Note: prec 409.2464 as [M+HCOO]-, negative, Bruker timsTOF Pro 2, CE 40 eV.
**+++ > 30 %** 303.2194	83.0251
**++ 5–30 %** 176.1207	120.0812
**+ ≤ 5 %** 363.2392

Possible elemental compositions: C16H33FN4O4 (-1.1 ppm), C19H32N4O3 (+2.1 ppm), C17H31F3N4O (+8.8 ppm); 21 CHNOPSFCl formulas within 10 ppm. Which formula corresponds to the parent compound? C19H32N4O3. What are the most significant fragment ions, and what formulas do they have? 363.2392 C19H31N4O3-, 303.2194 C17H27N4O-, 176.1207 C10H14N3-, 120.0812 C8H10N-, 83.0251 C3H3N2O-. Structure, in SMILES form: Cc1nc(C2(NC(=O)CCCNC(=O)C(C)(C)C)CCCCCC2)no1.
